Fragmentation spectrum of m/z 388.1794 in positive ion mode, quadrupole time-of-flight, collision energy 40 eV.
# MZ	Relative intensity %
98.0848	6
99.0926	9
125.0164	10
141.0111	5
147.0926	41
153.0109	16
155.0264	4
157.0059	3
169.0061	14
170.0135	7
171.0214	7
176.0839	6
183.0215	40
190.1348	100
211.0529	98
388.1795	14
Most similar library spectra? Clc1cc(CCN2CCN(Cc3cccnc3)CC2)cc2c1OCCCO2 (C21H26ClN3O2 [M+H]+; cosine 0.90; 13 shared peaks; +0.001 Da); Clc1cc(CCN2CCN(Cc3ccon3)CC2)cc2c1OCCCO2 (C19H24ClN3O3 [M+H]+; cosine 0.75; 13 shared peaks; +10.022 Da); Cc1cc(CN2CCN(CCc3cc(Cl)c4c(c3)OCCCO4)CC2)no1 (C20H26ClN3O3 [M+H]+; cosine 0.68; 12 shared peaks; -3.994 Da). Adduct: [M+H]+. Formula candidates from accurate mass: C21H26ClN3O2 (+2.0 ppm), C20H31Cl2NO2 (-2.7 ppm), C15H33NO6S2 (-7.2 ppm), C18H27ClF5N (-8.0 ppm), C14H25N7O4S (+8.4 ppm); 80 CHNOPSFCl formulas within 10 ppm. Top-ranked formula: C21H26ClN3O2. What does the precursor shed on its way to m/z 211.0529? C10H15N3. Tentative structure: Clc1cc(CCN2CCN(Cc3ccncc3)CC2)cc2c1OCCCO2.
